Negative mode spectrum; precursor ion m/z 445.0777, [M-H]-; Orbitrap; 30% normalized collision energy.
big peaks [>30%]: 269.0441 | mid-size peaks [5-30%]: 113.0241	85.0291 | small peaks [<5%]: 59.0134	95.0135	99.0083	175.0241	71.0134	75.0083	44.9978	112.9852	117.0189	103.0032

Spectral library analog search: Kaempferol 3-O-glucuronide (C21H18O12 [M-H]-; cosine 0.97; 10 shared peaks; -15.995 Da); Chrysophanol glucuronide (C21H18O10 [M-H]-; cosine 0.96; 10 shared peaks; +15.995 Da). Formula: C21H18O11. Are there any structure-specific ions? 113.0241 = hexuronic-acid or hexose ring fragment; 59.0134 = acetate or sugar cross-ring ion. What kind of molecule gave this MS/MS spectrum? Phenylpropanoids and polyketides > Flavonoids > Flavonoid glycosides. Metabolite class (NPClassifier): Shikimates and Phenylpropanoids; Flavonoids; Flavones. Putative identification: Baicalin. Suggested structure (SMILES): c12cc(OC3OC(C(=O)O)C(O)C(O)C3O)c(O)c(O)c1c(=O)cc(-c1ccccc1)o2.
